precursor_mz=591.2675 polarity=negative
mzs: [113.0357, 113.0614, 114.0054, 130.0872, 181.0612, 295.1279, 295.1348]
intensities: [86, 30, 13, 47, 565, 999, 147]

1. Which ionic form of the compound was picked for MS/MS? [2M-H]-
2. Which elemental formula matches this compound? C14H20N2O5
3. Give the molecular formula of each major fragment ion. 181.0612 C8H9N2O3-, 130.0872 C6H12NO2-, 113.0357 C4H5N2O2-
4. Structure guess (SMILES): CCCC(CNC(=O)C(C)NC(=O)c1ccco1)C(=O)O
5. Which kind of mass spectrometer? Bruker timsTOF Pro 2
6. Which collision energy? 40 eV
7. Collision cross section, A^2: 233.1
